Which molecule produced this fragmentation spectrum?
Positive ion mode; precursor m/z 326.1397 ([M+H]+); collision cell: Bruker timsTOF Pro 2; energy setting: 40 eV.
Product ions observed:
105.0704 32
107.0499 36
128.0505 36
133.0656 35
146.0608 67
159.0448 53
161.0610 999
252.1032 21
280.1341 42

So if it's [M+H]+, the molecule itself is 326.1397 - 1.0073 = 325.1324 Da.
Searched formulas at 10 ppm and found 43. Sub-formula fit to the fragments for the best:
C19H19NO4 +3.1 ppm, 100%
C14H20ClN5O2 +5.8 ppm, 100%
C13H20N5O3P +6.3 ppm, 100%
C14H17F2N5O2 -8.0 ppm, 100%
Fragment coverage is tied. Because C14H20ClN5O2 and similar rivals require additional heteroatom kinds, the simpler C19H19NO4 is chosen (+3.1 ppm; RDBE 11).
Main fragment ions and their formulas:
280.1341 C18H18NO2+, loss of formic acid (or H2O + CO) (CH2O2)
161.0610 C10H9O2+, loss of C9H11NO2
159.0448 C10H7O2+, loss of C9H13NO2
146.0608 C9H8NO+, loss of C10H12O3
128.0505 C9H6N+, loss of C10H14O4
Q: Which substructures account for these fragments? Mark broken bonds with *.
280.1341 *C(C)c1cccc(NC(=O)c2ccc3c(c2)CC(C)O3)c1
161.0610 *C(=O)c1ccc2c(c1)CC(C)O2
159.0448 *C(=O)c1ccc2c(c1)CC(C)O2
Pretty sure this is 2-[3-(2-methyl-2,3-dihydro-1-benzofuran-5-amido)phenyl]propanoic acid, C19H19NO4, SMILES CC1Cc2cc(C(=O)Nc3cccc(C(C)C(=O)O)c3)ccc2O1.
